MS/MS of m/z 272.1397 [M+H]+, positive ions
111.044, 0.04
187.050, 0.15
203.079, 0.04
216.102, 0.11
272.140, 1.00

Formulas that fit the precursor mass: C8H17N9S (-1.3 ppm), C15H17N3O2 (+1.3 ppm), C12H21ClF3N (+3.5 ppm), C7H21N5O4S (+3.7 ppm), C13H22NO3P (-4.8 ppm); 10 CHNOPSFCl formulas within 5 ppm. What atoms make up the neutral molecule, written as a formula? C15H17N3O2. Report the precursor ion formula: C15H18N3O2+. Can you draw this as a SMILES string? Cc1noc(-c2ccc(C(=O)N3CCCCC3)cc2)n1. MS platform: Orbitrap ID-X. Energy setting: 20% (normalized).
